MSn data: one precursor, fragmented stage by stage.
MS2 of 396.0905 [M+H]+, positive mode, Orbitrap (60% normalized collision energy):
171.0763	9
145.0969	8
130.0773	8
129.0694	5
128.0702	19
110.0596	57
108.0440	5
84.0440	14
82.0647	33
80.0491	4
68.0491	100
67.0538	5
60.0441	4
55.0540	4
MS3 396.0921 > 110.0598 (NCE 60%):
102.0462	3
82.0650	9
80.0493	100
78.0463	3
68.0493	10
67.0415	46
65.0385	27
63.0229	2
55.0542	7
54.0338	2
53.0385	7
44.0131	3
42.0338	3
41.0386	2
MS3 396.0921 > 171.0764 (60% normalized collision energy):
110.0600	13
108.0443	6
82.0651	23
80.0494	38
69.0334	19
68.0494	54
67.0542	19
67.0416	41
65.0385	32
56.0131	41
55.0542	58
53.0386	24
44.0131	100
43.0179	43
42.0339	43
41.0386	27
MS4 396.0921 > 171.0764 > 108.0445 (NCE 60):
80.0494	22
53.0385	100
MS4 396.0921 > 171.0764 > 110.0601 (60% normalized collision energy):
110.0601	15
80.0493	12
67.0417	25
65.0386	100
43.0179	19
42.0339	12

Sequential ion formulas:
C17H23BrN3O3+ -(C11H15BrN2O2)-> C6H8NO+
C17H23BrN3O3+ -(C10H12BrN)-> C7H11N2O3+ -(CH5NO2)-> C6H6NO+
C17H23BrN3O3+ -(C10H12BrN)-> C7H11N2O3+ -(CH3NO2)-> C6H8NO+
- Which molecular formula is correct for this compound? C17H22BrN3O3
- Connectivity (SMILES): NC(=O)CC1CN(C(=O)NCC2(c3cccc(Br)c3)CC2)CC1O
